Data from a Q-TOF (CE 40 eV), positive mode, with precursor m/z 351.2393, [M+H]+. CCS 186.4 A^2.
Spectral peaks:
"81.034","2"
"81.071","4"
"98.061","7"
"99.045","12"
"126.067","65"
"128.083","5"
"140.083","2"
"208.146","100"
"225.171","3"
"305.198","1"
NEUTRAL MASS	350.2318
PRECURSOR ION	C18H31N4O3+
FRAGMENTS	208.146 C11H18N3O+, 128.083 C5H10N3O+, 126.067 C5H8N3O+, 99.045 C5H7O2+, 98.061 C5H8NO+
FORMULA	C18H30N4O3
RDBE	6
GROUPS	amide
SMILES	CCOC1CC(C(=O)NC2CCCCC2Cc2nn(C)c(=O)n2C)C1
